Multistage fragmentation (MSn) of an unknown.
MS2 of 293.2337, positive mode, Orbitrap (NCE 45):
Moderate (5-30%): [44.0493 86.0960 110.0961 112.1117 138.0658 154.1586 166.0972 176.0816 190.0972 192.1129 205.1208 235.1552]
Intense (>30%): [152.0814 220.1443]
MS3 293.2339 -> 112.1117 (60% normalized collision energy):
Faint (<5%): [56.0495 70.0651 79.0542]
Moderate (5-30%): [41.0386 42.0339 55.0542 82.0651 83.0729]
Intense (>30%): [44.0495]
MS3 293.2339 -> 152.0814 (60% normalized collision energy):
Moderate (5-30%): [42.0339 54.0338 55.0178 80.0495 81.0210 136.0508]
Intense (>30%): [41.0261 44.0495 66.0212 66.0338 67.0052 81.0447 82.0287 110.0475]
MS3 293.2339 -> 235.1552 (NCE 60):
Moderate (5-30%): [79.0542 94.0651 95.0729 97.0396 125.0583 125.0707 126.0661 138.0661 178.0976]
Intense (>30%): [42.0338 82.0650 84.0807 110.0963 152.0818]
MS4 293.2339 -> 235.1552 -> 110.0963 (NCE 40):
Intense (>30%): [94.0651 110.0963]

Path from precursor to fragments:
C16H29N4O+ -(C9H15N3O)-> C7H14N+
C16H29N4O+ -(C9H19N)-> C7H10N3O+
C16H29N4O+ -(C4H10)-> C12H19N4O+ -(C5H7N3O)-> C7H12N+
Precursor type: [M+H]+
Based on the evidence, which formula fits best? C16H28N4O
Best-matching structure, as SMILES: C(C1CCN(c2ncnc(C)c2OC)CC1)N(C)C(C)C
